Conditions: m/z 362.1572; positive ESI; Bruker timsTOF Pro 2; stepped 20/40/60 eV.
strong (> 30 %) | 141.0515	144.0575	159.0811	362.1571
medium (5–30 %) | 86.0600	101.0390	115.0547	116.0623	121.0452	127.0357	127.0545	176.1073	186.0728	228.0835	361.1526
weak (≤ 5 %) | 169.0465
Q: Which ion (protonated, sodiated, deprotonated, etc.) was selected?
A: [M+H]+
Q: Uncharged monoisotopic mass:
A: 361.1489
Q: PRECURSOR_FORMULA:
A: C20H22F2NO3+
Q: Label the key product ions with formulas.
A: 176.1073 C11H14NO+; 144.0575 C10H8O+; 141.0515 C8H7F2+; 121.0452 C8H6F+; 101.0390 C8H5+
Q: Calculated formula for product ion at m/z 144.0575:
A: C10H8O+
Q: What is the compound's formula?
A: C20H21F2NO3
Q: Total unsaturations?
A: 10
Q: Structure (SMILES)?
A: COc1cccc(C2CC(O)CN2C(=O)CCc2cc(F)ccc2F)c1
Q: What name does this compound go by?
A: 3-(2,5-difluorophenyl)-1-[4-hydroxy-2-(3-methoxyphenyl)pyrrolidin-1-yl]propan-1-one
